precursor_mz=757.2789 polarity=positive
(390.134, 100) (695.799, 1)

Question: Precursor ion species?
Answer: [2M+Na]+
Question: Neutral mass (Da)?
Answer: 367.1456
Question: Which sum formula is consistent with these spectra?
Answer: C16H19F2N5O3
Question: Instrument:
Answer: Bruker timsTOF Pro 2
Question: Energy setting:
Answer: 40 eV
Question: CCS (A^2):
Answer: 249.3
